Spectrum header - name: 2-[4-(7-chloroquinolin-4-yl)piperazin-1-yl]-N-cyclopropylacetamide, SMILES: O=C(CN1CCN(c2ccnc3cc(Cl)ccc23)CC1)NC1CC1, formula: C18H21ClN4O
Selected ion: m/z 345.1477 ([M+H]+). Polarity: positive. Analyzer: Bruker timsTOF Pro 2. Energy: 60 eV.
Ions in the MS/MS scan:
```
177.035 ... 100
191.038 ... 93
205.053 ... 71
156.069 ... 53
178.040 ... 53
169.076 ... 50
164.027 ... 49
203.038 ... 35
163.019 ... 34
260.095 ... 33
155.061 ... 27
143.073 ... 25
217.054 ... 25
231.068 ... 24
190.032 ... 22
129.057 ... 20
```
